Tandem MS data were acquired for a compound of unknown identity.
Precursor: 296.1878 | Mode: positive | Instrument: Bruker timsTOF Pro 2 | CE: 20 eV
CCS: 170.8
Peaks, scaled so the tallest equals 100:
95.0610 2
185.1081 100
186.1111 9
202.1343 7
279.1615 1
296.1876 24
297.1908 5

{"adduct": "[M+H]+", "precursor_ion": "C17H22N5+", "formula": "C17H21N5", "groups": "secondary amine; aniline nitrogen; nitrile; benzene ring; piperidine; pyrazole", "smiles": "Cc1c[nH]nc1CNC1CCCN(c2ccccc2C#N)C1", "name": "2-(3-{[(4-methyl-1H-pyrazol-3-yl)methyl]amino}piperidin-1-yl)benzonitrile"}
